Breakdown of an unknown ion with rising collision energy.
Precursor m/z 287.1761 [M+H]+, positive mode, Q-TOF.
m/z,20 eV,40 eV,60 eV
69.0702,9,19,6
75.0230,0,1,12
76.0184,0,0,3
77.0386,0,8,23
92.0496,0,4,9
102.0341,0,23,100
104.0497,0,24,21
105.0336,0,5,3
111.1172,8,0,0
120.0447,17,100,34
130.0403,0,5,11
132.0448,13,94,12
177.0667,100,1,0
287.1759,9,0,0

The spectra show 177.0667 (C9H9N2O2+) as the strongest signal at low energy, with 102.0341 (C7H4N+) taking its place at high energy.
Note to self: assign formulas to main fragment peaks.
177.0667 C9H9N2O2+; 132.0448 C8H6NO+; 120.0447 C7H6NO+; 104.0497 C7H6N+; 102.0341 C7H4N+; 77.0386 C6H5+; 75.0230 C6H3+; 69.0702 C5H9+
What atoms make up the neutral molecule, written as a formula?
C17H22N2O2
Write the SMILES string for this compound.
C(Oc1ccccc1C#N)C(=O)NC1CCCCCCC1
